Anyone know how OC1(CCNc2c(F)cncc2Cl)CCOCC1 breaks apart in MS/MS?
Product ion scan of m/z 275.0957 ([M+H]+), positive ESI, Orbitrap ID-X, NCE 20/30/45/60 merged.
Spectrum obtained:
STRONG (30-100%): m/z 159.012 275.096
MEDIUM (5-30%): m/z 79.054 81.070 147.012 257.085
WEAK (0-5%): m/z 96.024 141.046 227.075
